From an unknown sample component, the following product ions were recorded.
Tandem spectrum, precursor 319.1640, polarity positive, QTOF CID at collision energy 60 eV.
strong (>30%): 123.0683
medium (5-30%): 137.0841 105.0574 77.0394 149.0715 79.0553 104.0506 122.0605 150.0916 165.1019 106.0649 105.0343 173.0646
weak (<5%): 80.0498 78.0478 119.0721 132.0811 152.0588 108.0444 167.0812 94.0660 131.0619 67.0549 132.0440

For [M+H]+ the neutral molecule weighs 319.1640 - 1.0073 = 318.1567.
Formula: C15H21F3N2O2, +3.8 ppm, RDBE 5 (one of 34 candidates at 10 ppm).
So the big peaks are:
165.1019 C9H13N2O+, loss of C6H9F3O
123.0683 C7H9NO+, loss of C8H13F3NO
122.0605 C7H8NO+, loss of C8H14F3NO
106.0649 C7H8N+, loss of C8H14F3NO2
105.0574 C7H7N+, loss of C8H15F3NO2
Substructure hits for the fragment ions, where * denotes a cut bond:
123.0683 *c1cc(CC)[nH]c(=O)c1
122.0605 *c1cc(CC)[nH]c(=O)c1
This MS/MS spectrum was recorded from CCc1cc(C(=O)NC(CC(C)(C)C)C(F)(F)F)cc(=O)[nH]1, which has the formula C15H21F3N2O2.
